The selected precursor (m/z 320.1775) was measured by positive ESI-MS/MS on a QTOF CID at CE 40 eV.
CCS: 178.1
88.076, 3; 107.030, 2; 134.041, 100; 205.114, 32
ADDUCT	[M+H]+
CANDIDATE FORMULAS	C8H24F2N7O2P (+1.6 ppm), C17H22FN3O2 (+1.9 ppm), C12H20F3N7 (-9.4 ppm); 21 CHNOPSFCl formulas within 10 ppm
FORMULA	C17H22FN3O2
FRAGMENTS	205.114 C12H14FN2+, 134.041 C8H5FN+
GROUPS	amide, secondary amine, nitrile, benzene ring, morpholine, aryl fluoride
SMILES	CC(C)C(NCc1cc(C#N)ccc1F)C(=O)N1CCOCC1
NAME	4-fluoro-3-({[3-methyl-1-(morpholin-4-yl)-1-oxobutan-2-yl]amino}methyl)benzonitrile
